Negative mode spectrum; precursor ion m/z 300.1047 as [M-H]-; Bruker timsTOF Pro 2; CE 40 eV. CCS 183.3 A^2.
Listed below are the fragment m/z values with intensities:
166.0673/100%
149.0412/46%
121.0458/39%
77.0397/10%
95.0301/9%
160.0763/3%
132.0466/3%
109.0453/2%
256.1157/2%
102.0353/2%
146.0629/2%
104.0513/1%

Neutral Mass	301.1114
Formula	C17H16FNO3
Groups	carboxylic acid, amide, benzene ring, aryl fluoride
Smiles	c1(CNC(=O)CCc2ccc(F)cc2)ccc(C(=O)O)cc1
